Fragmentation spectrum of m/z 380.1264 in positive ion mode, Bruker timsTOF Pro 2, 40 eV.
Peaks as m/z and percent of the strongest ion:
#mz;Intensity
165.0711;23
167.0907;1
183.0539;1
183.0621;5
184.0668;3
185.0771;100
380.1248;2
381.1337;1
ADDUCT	[M+Na]+
NEUTRAL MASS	357.1376
FORMULA	C20H20FNO4
PRECURSOR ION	C20H20FNNaO4+
FRAGMENTS	185.0771 C13H10F+
GROUPS	carboxylic acid, amide, benzene ring, aryl fluoride
SMILES	C1(C(=O)NC(c2ccccc2)c2ccc(F)cc2)CC(C)C(C(=O)O)O1
NAME	rac-(2R,3R,5R)-5-{[(4-fluorophenyl)(phenyl)methyl]carbamoyl}-3-methyloxolane-2-carboxylic acid
